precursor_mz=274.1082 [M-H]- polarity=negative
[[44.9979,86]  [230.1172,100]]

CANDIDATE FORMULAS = C13H19F2NOS (-0.2 ppm), C15H17NO4 (-1.0 ppm), C10H20F3NO2S (-4.4 ppm), C8H14FN7O3 (+4.6 ppm); 10 CHNOPSFCl formulas within 5 ppm
FORMULA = C15H17NO4
FRAGMENTS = 44.9979 CHO2-
CLASS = Carboxylic acids and derivatives / Amino acids, peptides, and analogues
SMILES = O=Cc1ccc(NC(C=CC=CCO)CC(=O)O)cc1
INSTRUMENT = Orbitrap ID-X
COLLISION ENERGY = NCE 15%
